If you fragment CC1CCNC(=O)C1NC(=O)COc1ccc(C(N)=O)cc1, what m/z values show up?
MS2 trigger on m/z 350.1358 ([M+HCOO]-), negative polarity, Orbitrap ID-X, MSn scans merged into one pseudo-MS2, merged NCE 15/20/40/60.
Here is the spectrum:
n  mz  Abundance  ion
1  44.9977  100
2  90.0349  3  C6H4N-
3  93.0346  26  C6H5O-
4  118.0299  13  C7H4NO-
5  136.0403  46  C7H6NO2-
6  304.1302  22  C15H18N3O4-
